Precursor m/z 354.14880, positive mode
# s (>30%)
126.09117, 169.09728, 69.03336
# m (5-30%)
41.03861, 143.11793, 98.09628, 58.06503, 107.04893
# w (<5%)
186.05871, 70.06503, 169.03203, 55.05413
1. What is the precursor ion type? [M+H]+
2. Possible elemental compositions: C16H23N3O4S (+1.7 ppm), C19H20ClN5 (+2.3 ppm), C21H20FNO3 (-3.4 ppm), C10H24N7O3PS (+4.6 ppm), C9H17F6N7O (+4.7 ppm); 32 CHNOPSFCl formulas within 5 ppm
3. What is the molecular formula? C16H23N3O4S
4. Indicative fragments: 70.06503 = pyrrolinium (proline/pyrrolidine immonium)
5. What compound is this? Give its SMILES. CC(CN1CCCC1=O)NC(=O)NCc1ccc(S(C)(=O)=O)cc1
6. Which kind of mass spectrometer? Orbitrap ID-X, MSn scans merged into one pseudo-MS2
7. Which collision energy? NCE 15/20/40/60 merged
